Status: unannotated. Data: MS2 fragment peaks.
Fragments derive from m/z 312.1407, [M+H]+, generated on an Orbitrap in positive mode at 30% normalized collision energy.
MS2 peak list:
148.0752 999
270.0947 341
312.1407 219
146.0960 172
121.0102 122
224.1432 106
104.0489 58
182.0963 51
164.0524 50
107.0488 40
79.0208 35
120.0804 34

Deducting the [M+H]+ adduct from the precursor gives 312.1407 - 1.0073 = 311.1334 Da.
Within 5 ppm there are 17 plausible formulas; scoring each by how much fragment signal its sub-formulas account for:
C11H17N7O4 -2.5 ppm, 84%
C19H21NOS -3.1 ppm, 100%
C11H23ClFN5S -4.0 ppm, 67%
C19H18FNO2 +4.1 ppm, 73%
Assigning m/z 121.0102 as C7H5S+ works for C19H21NOS; the same peak has no subformula in C11H17N7O4.
Assigned: C19H21NOS; ppm error -3.1; rings + double bonds 10.
Peak-by-peak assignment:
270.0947 C16H16NOS+, loss of propene (C3H6)
224.1432 C16H18N+, loss of C3H4OS
148.0752 C9H10NO+, loss of C10H12S
146.0960 C10H12N+, loss of C9H10OS
121.0102 C7H5S+, loss of C12H17NO
Fragments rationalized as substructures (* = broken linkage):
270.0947 *c1ccc(N2C(=O)C(C)SC2c2ccccc2)cc1
224.1432 *C(c1ccccc1)N(*)c1ccc(C(C)C)cc1
121.0102 *SC(*)c1ccccc1
The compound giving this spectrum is 3-(4-isopropylphenyl)-5-methyl-2-phenyl-1,3-thiazolidin-4-one, C19H21NOS, SMILES c1cc(N2C(=O)C(C)SC2c2ccccc2)ccc1C(C)C.
